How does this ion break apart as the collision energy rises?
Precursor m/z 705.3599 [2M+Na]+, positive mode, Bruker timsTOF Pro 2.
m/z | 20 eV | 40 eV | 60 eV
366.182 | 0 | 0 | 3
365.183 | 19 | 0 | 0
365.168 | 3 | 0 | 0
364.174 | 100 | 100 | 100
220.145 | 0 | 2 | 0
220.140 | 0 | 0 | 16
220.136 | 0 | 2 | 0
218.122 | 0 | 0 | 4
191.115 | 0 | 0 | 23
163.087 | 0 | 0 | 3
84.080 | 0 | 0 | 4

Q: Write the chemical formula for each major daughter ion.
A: 364.174 C18H23N5NaO2+; 191.115 C9H16N2NaO+
Q: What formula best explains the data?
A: C18H23N5O2
Q: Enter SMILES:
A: CN1CCCC1C(=O)NCC1CN(C(=O)c2n[nH]c3ccccc23)C1
